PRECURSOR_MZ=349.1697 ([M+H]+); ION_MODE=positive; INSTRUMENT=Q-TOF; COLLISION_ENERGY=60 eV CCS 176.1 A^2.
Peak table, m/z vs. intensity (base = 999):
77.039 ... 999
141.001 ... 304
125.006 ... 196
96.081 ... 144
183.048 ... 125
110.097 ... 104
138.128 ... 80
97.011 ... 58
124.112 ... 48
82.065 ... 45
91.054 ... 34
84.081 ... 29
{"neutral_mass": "348.1620", "precursor_ion": "C17H25N4O2S+", "fragments": "183.048 C9H11O2S+, 141.001 C6H5O2S+, 138.128 C9H16N+, 125.006 C6H5OS+, 110.097 C7H12N+, 97.011 C5H5S+, 96.081 C6H10N+, 77.039 C6H5+", "diagnostic_ions": "84.081 = tetrahydropyridinium (piperidine type); 77.039 = phenyl", "formula": "C17H24N4O2S", "rdbe": "8", "groups": "tertiary amine, benzene ring, piperidine", "name": "1-[3-(benzenesulfonyl)propyl]-2-[(1H-1,2,4-triazol-1-yl)methyl]piperidine", "smiles": "O=S(=O)(CCCN1CCCCC1Cn1cncn1)c1ccccc1"}
